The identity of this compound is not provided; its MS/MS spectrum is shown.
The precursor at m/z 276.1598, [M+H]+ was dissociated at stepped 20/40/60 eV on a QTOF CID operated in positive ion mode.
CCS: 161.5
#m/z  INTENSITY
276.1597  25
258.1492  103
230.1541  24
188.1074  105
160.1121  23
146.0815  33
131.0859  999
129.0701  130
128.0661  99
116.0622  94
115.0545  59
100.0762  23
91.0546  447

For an [M+H]+ ion, the uncharged species has mass 276.1598 - 1.0073 = 275.1525 Da.
Even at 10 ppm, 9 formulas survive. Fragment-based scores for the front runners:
C16H21NO3 +1.4 ppm, 95%
C10H22N5O2P +5.1 ppm, 33%
C9H18FN7O2 +7.0 ppm, 85%
C14H18FN5 -7.6 ppm, 82%
Top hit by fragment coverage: C16H21NO3 [+1.4 ppm, RDBE 7]
Fragment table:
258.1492 C16H20NO2+, loss of water (H2O)
188.1074 C12H14NO+, loss of C4H8O2
131.0859 C10H11+, loss of C6H11NO3
129.0701 C10H9+, loss of C6H13NO3
116.0622 C9H8+, loss of C7H14NO3
115.0545 C9H7+, loss of C7H15NO3
91.0546 C7H7+, loss of C9H15NO3; benzyl/tropylium
Parts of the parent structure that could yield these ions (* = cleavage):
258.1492 *C(=O)C(C)(C)C(=O)N(C)CC1CCc2ccccc21
188.1074 *C(=O)N(C)CC1CCc2ccccc21
131.0859 *CC1CCc2ccccc21
129.0701 *CC1CCc2ccccc21
Note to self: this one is CN(CC1CCc2ccccc21)C(=O)C(C)(C)C(=O)O, C16H21NO3.
Heads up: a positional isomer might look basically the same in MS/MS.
